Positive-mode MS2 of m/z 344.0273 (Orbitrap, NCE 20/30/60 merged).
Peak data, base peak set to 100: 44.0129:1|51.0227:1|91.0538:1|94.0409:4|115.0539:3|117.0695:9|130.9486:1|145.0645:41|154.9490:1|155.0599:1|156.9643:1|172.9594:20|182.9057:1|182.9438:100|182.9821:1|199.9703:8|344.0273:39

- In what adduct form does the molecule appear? [M+H-H2O]+
- Write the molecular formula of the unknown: C17H16BrNO3
- Can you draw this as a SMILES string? O=C(NCC1(O)CCOc2ccccc21)c1cccc(Br)c1
